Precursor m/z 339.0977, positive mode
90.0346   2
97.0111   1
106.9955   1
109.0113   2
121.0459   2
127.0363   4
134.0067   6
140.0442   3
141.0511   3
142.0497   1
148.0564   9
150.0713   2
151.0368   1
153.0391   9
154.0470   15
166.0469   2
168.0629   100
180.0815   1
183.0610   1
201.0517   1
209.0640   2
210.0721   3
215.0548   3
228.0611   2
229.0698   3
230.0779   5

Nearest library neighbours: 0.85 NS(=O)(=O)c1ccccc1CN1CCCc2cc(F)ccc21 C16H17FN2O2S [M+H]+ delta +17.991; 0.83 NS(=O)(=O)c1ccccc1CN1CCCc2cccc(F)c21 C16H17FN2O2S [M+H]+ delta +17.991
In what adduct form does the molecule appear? [M+H]+
Formula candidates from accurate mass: C10H16ClFN6O4 (-0.4 ppm), C10H15F5N2O5 (+0.9 ppm), C16H16F2N2O2S (+1.1 ppm), C14H20ClFO6 (-8.3 ppm), C11H14F4N6S (-9.6 ppm); 99 CHNOPSFCl formulas within 10 ppm
Formula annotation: C16H16F2N2O2S
Assign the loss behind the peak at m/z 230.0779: C2H7NO2S
Structure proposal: c1ccc(CN2CCCc3cc(F)c(F)cc32)c(S(N)(=O)=O)c1
MS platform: Bruker timsTOF Pro 2
Which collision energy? 60 eV
CCS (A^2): 168.0
